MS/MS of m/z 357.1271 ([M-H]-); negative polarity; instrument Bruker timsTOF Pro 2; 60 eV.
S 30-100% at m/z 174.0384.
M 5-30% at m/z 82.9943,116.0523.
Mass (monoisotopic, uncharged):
358.1351
Possible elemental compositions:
C11H26N4O5S2 (-0.2 ppm), C19H22N2O3S (-2.1 ppm), C12H27N2O6PS (+4.6 ppm), C13H24F2N2O5S (-8.4 ppm), C10H27N6O2PS2 (-8.6 ppm); 94 CHNOPSFCl formulas within 10 ppm
Molecular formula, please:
C19H22N2O3S
Note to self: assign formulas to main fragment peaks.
174.0384 C10H8NS-; 82.9943 C4H3S-
Compute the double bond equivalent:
10
SMILES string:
Cc1nc(-c2ccsc2)ccc1C(=O)N1CCCC(CCC(=O)O)C1
